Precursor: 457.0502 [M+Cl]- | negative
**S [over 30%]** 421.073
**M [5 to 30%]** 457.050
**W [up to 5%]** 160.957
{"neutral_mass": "422.0800", "candidate_formulas": "C15H21F2N4O2PS2 (-0.9 ppm), C17H23ClO8S (+1.4 ppm), C19H20ClFN4S2 (+1.4 ppm), C20H20Cl2N2O4 (+1.9 ppm), C18H15F5O6 (+4.5 ppm); 142 CHNOPSFCl formulas within 5 ppm", "formula": "C20H20Cl2N2O4", "fragments": "421.073 C20H19Cl2N2O4-, 160.957 C6H3Cl2O-", "neutral_losses": "ClH (hydrogen chloride) to 421.073", "smiles": "CN1C(=O)C(C)(C)COc2cc(NC(=O)COc3ccc(Cl)cc3Cl)ccc21", "instrument": "Orbitrap ID-X", "collision_energy": "NCE 15"}
